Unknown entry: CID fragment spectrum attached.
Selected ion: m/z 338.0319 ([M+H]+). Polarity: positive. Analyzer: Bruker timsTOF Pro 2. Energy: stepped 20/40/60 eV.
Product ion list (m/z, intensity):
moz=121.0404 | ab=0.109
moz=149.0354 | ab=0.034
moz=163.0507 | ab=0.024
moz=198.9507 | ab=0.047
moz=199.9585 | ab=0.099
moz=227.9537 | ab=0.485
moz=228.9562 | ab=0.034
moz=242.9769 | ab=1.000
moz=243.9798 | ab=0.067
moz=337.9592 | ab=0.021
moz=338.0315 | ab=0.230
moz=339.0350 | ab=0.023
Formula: C11H14BrF2N3O2
Smiles: COc1ncc(NC(=O)N(C)CC(F)F)c(C)c1Br
